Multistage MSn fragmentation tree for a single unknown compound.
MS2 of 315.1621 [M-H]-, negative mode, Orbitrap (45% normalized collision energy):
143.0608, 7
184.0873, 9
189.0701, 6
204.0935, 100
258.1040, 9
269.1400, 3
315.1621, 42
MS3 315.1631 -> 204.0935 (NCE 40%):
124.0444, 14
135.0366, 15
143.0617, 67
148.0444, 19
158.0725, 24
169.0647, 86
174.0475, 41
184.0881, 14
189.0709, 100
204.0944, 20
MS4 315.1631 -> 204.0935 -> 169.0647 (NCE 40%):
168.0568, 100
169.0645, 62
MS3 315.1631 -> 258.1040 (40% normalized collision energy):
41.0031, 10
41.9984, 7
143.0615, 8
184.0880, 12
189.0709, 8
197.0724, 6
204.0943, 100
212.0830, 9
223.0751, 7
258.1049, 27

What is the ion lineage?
C17H20FN4O- -(C6H9NO)-> C11H11FN3- -(CH4F)-> C10H7N3-
formula	C17H21FN4O
smiles	O=C(Nc1ccc(-n2nc(C)cc2C)c(F)c1)C1CCN(C)C1
